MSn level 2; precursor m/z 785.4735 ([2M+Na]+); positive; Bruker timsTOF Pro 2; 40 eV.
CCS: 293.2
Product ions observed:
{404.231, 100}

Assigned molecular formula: C23H31N3O2
